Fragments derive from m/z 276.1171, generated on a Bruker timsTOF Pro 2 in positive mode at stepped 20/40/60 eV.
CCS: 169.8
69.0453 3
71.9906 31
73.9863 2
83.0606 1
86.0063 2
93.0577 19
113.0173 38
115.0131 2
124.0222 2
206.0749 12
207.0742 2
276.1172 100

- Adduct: [M+H]+
- Monoisotopic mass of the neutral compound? 275.1092
- Molecular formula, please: C14H17N3OS
- Top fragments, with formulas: 206.0749 C10H12N3S+; 113.0173 C4H5N2S+; 93.0577 C6H7N+; 69.0453 C3H5N2+
- Putative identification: 2-methyl-N-{4-[(1-methyl-1H-imidazol-2-yl)sulfanyl]phenyl}propanamide
- Structure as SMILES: CC(C)C(=O)Nc1ccc(Sc2nccn2C)cc1
